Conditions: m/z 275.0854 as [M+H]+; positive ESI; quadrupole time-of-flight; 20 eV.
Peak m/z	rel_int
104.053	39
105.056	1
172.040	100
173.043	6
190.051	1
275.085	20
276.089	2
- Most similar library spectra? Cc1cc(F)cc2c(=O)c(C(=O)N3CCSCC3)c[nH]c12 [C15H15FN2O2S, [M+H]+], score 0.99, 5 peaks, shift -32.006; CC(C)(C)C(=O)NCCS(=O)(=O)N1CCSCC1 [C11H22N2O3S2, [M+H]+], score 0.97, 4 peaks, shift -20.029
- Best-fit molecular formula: C14H14N2O2S
- Compound: 3-(thiomorpholine-4-carbonyl)-1,4-dihydroquinolin-4-one
- Elucidated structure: C1CSCCN1C(=O)c1c[nH]c2ccccc2c1=O
